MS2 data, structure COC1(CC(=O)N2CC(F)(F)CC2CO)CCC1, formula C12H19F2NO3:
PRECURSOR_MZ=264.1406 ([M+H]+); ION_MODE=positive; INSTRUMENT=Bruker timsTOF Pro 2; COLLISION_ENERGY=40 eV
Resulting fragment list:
mass = 73.0452, rel = 371
mass = 80.0499, rel = 190
mass = 81.0340, rel = 1000
mass = 100.0194, rel = 184
mass = 100.0562, rel = 209
mass = 120.0625, rel = 748
mass = 136.0565, rel = 137
mass = 138.0728, rel = 601
